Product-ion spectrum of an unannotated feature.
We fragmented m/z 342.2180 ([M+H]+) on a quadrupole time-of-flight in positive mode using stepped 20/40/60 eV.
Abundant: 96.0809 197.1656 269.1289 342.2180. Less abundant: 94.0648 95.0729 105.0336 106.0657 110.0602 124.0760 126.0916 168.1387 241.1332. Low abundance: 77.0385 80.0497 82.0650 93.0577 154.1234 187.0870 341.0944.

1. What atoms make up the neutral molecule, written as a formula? C20H27N3O2
2. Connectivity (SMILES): o1nc(CN2CCC(C(=O)N(CC)CC)CC2)cc1-c1ccccc1
3. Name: N,N-diethyl-1-[(5-phenyl-1,2-oxazol-3-yl)methyl]piperidine-4-carboxamide
